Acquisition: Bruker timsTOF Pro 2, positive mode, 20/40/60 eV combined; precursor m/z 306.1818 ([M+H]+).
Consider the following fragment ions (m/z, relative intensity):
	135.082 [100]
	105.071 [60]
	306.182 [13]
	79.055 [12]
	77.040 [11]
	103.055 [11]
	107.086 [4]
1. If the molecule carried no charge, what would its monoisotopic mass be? 305.1739
2. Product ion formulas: 135.082 C9H11O+, 105.071 C8H9+, 103.055 C8H7+, 79.055 C6H7+, 77.040 C6H5+
3. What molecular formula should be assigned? C16H23N3O3
4. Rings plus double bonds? 7
5. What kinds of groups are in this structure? amide, lactam, methoxy, tertiary amine, benzene ring, piperazine
6. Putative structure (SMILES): COc1ccc(C)cc1CN(C)CC(=O)N1CCNC(=O)C1
